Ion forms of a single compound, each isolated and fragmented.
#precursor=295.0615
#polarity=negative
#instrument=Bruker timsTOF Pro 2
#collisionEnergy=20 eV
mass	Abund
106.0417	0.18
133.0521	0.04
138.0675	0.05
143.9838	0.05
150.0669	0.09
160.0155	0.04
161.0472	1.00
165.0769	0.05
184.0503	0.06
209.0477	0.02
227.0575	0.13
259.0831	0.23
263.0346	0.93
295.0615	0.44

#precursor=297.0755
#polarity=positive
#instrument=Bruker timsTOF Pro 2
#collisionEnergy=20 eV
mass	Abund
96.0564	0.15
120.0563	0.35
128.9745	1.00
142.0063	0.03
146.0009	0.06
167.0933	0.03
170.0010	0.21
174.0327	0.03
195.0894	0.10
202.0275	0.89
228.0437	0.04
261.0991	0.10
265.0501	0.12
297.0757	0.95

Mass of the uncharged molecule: 296.0688 from 295.0615 as [M-H]-, 296.0682 from 297.0755 as [M+H]+.
FORMULA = C12H13ClN4O3
FRAGMENTS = from the [M-H]- precursor, 263.0346 C11H8ClN4O2-, 259.0831 C12H11N4O3-, 227.0575 C11H7N4O2-, 161.0472 C7H5N4O-, 106.0417 C5H4N3-
SMILES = COC1CC(c2ncn[nH]2)N(C(=O)c2ccoc2Cl)C1
